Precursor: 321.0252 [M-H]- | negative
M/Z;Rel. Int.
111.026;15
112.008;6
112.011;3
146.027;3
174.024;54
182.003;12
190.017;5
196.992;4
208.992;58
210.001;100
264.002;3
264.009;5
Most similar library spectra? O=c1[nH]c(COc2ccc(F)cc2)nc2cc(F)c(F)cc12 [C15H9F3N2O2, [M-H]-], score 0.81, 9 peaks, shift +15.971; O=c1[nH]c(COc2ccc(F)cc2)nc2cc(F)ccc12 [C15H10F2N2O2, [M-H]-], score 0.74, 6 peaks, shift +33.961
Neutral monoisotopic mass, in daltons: 322.0321
Neutral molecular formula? C15H9ClF2N2O2
Structure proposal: O=c1[nH]c(COc2ccc(F)cc2)nc2cc(F)c(Cl)cc12
Which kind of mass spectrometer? Bruker timsTOF Pro 2
Which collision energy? 60 eV
CCS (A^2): 168.2
